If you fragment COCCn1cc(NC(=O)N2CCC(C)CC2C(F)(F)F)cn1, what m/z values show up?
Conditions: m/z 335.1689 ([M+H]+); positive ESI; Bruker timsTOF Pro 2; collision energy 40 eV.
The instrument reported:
#m/z (Th)	Intensity	label
81.0454	7
93.0453	4	C5H5N2+
98.0217	5	C2H3F3N+
108.0561	5	C5H6N3+
109.0402	14	C5H5N2O+
110.0356	3
136.0509	97	C6H6N3O+
152.0686	5	C6H9F3N+
166.0845	2	C7H11F3N+
168.0771	100	C7H10N3O2+
